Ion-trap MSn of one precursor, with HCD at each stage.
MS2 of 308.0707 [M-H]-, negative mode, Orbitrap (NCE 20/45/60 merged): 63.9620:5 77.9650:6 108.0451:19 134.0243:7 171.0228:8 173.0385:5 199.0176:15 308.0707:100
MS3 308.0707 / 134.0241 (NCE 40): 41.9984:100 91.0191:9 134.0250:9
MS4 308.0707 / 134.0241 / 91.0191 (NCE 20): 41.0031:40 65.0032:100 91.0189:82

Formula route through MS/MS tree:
C13H14N3O4S-, minus C6H10N2O2S gives C7H4NO2-, minus CHNO gives C6H3O-
1. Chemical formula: C13H15N3O4S
2. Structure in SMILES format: CC1=NS(=O)(=O)NC(C)=C1CC(=O)Nc1cccc(O)c1
